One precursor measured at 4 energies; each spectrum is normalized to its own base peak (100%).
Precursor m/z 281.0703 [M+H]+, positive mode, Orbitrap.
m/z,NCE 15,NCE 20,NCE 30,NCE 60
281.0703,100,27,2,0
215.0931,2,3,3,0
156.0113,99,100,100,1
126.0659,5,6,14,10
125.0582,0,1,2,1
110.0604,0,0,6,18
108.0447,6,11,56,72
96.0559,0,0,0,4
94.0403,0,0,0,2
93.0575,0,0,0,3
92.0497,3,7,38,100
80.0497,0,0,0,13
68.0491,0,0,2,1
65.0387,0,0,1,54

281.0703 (C11H13N4O3S+) rules the low-energy spectrum, and 92.0497 (C6H6N+) rules the high-energy one.
{"fragments": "156.0113 C6H6NO2S+, 126.0659 C5H8N3O+, 92.0497 C6H6N+", "formula": "C11H12N4O3S", "smiles": "COc1nccnc1NS(=O)(=O)c1ccc(N)cc1", "name": "Sulfalene"}
